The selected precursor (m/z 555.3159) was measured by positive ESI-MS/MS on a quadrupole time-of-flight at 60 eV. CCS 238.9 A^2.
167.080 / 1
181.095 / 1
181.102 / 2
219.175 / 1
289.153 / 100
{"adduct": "[2M+Na]+", "neutral_mass": "266.1630", "formula": "C14H22N2O3", "fragments": "289.153 C14H22N2NaO3+", "smiles": "COC1CC(C(N)=O)N(C(=O)C(C)=C2CCCC2)C1"}
